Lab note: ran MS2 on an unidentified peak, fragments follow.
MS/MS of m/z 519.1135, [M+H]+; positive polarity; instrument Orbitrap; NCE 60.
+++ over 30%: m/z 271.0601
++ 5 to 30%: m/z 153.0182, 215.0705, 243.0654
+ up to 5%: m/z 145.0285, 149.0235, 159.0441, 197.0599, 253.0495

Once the [M+H]+ adduct is accounted for, M = 519.1135 - 1.0073 = 518.1062 Da.
Only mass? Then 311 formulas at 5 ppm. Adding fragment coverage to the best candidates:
C27H25Cl2FO5 -0.2 ppm, 100%
C19H19N8O8P -0.2 ppm, 100%
C24H22O13 +0.4 ppm, 100%
Result: C24H22O13 (+0.4 ppm, RDBE 14). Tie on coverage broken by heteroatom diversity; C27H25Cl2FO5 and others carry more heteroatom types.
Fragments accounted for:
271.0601 C15H11O5+, loss of C9H12O8
253.0495 C15H9O4+, loss of C9H14O9
243.0654 C14H11O4+, loss of C10H12O9
153.0182 C7H5O4+, loss of C17H18O9; flavonoid A-ring RDA ion (1,3A+)
149.0235 C8H5O3+, loss of C16H18O10
Name: Malonylgenistin; Formula: C24H22O13; SMILES: O=C(O)CC(=O)OCC1OC(Oc2cc(O)c3c(=O)c(-c4ccc(O)cc4)coc3c2)C(O)C(O)C1O
Identify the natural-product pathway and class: Shikimates and Phenylpropanoids / Isoflavonoids
Dominant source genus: Glycine
